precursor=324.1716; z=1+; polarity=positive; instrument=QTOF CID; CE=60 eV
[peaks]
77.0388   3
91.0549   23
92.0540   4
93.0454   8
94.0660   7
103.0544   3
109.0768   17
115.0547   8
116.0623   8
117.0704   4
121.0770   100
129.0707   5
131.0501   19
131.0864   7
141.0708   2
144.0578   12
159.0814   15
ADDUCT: [M+H]+
FORMULA: C19H21N3O2
SMILES: C(C(=O)NCCc1ncc(C)cn1)c1c(CC)oc2ccccc12
NAME: 2-(2-ethyl-1-benzofuran-3-yl)-N-[2-(5-methylpyrimidin-2-yl)ethyl]acetamide
